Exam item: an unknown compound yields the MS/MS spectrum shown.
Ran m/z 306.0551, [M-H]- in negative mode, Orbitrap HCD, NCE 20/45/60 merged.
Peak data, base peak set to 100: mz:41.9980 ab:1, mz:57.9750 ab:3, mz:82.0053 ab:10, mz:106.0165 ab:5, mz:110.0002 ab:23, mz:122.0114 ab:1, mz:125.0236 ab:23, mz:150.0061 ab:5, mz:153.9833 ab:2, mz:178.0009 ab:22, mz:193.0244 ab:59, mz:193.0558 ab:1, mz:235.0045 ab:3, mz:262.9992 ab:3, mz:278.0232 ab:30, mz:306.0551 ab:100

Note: [M-H]- assumed; M = 306.0551 + 1.0073 = 307.0624 Da.
Tolerance 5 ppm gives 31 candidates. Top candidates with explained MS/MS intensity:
C11H15F2N3OS2 -0.3 ppm, 78%
C13H13N3O4S -1.0 ppm, 100%
C10H11F2N3O6 +2.6 ppm, 80%
C8H16F3N3O2S2 -4.0 ppm, 92%
C10H14FN3O5S -4.7 ppm, 97%
Fragments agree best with C13H13N3O4S, which has 9 rings plus double bonds and a -1.0 ppm error.
Can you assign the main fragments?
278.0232 C11H8N3O4S-, loss of ethylene (C2H4)
262.9992 C10H5N3O4S-, loss of C3H7
235.0045 C9H5N3O3S-, loss of C4H7O
125.0236 C6H5O3-, loss of C7H7N3OS
Candidate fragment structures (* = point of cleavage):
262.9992 *C(*)c1nnc(NC(=O)c2cc(=O)c(OC)co2)s1
125.0236 *c1cc(=O)c(OC)co1
Note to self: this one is COc1coc(C(=O)Nc2nnc(C3CCC3)s2)cc1=O, C13H13N3O4S.
